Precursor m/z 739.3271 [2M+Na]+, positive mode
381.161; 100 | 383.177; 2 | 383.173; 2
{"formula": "C20H23FN2O3", "instrument": "Bruker timsTOF Pro 2", "collision_energy": "20 eV", "ccs": "260.3"}
